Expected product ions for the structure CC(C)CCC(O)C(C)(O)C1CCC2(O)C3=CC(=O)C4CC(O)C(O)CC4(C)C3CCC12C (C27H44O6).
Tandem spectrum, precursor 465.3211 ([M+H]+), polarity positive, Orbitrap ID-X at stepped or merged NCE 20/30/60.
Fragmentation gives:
BIG PEAKS (30-100%): 81.0695 [C6H9+]; 99.0800 [C6H11O+]; 107.0851 [C8H11+]; 109.1008 [C8H13+]; 249.1487 [C15H21O3+]; 411.2902 [C27H39O3+]; 429.3001 [C27H41O4+]; 447.3105 [C27H43O5+]; 465.3212 [C27H45O6+]
MID-SIZE PEAKS (5-30%): 57.0696 [C4H9+]; 67.0539 [C5H7+]; 93.0695 [C7H9+]; 105.0695 [C8H9+]; 131.0851 [C10H11+]; 145.1009 [C11H13+]; 173.0959 [C12H13O+]; 181.1585 [C12H21O+]; 187.1115 [C13H15O+]; 283.1696 [C19H23O2+]; 295.2058
